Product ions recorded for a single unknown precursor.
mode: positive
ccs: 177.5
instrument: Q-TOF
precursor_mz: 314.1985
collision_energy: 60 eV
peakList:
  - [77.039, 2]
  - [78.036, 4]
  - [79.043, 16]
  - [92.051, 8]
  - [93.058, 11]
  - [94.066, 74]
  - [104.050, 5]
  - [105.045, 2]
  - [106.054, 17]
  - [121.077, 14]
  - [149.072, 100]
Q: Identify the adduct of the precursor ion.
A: [M+H]+
Q: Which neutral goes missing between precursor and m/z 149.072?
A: C9H15N3
Q: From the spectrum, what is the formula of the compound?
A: C17H23N5O
Q: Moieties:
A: amide; aniline nitrogen; pyridine; piperidine; imidazole
Q: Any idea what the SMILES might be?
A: CN(C)c1ccc(C(=O)N2CCCC(c3nccn3C)C2)cn1
